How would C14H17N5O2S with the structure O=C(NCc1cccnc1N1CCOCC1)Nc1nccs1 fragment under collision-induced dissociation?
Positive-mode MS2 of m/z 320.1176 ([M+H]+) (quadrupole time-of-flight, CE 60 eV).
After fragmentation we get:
85.052  14,
92.049  100 = C6H6N+,
101.017  19 = C3H5N2S+,
119.061  11 = C7H7N2+,
121.076  90 = C7H9N2+,
126.996  39 = C4H3N2OS+,
132.068  10 = C8H8N2+,
133.077  70 = C8H9N2+,
147.092  14 = C9H11N2+,
149.071  36 = C8H9N2O+,
149.107  19 = C9H13N2+,
177.103  18 = C10H13N2O+
Ion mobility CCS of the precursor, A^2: 171.3
